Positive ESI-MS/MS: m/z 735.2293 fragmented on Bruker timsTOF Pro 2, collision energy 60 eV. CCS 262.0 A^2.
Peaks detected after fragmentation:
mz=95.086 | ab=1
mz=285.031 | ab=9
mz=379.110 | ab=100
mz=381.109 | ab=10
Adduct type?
[2M+Na]+
Give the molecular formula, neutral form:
C19H20N2O3S
Annotation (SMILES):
O=C(CN1c2cccc3cccc(c23)S1(=O)=O)NC(C1CC1)C1CC1
